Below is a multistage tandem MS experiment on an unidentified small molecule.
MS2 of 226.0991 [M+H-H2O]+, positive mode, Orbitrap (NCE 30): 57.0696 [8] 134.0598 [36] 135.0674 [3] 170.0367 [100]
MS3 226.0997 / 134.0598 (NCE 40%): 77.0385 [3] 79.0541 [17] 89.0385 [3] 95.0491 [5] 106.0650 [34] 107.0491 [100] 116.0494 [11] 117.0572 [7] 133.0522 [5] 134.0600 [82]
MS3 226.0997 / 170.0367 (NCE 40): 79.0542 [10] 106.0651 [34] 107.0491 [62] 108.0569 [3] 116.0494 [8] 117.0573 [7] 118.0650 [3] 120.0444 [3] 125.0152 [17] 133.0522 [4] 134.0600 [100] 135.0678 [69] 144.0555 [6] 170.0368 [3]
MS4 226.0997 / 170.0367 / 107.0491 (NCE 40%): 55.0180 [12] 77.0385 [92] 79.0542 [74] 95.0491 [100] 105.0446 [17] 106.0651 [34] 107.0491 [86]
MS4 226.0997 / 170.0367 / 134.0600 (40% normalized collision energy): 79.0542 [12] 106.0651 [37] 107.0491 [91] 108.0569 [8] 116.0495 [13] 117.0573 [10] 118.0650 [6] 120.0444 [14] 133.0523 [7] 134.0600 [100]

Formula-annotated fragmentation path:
C12H17ClNO+, minus C4H9Cl gives C8H8NO+
C12H17ClNO+, minus C4H8 gives C8H9ClNO+, minus CH2ClN gives C7H7O+
C12H17ClNO+, minus C4H8 gives C8H9ClNO+, minus ClH gives C8H8NO+
1. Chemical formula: C12H18ClNO2
2. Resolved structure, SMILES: CC(C)(C)NCC(O)c1ccc(O)cc1Cl
3. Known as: Hoku-81
